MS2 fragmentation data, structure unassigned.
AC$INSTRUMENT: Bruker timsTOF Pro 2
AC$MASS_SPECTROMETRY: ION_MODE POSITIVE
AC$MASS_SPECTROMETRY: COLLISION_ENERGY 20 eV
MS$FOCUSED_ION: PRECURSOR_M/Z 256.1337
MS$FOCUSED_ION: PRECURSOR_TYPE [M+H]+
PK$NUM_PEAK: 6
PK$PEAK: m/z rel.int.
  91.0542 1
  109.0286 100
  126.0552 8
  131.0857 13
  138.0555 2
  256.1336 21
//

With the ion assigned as [M+H]+, the free molecule has mass 256.1337 - 1.0073 = 255.1264.
Formula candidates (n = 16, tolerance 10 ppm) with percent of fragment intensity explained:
C8H19ClFN5O +0.8 ppm, 12%
C16H17NO2 +1.9 ppm, 100%
C13H18FNO3 -2.5 ppm, 100%
C6H18FN7OS -5.2 ppm, 13%
Tied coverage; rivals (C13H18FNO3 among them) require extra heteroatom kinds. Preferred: C16H17NO2, +1.9 ppm, RDBE 9.
Main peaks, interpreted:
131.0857 C10H11+, loss of C6H7NO2
126.0552 C6H8NO2+, loss of C10H10
109.0286 C6H5O2+, loss of C10H13N
Everything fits 3-methyl-N-[(1-phenylcyclopropyl)methyl]furan-2-carboxamide, C16H17NO2, SMILES Cc1ccoc1C(=O)NCC1(c2ccccc2)CC1.
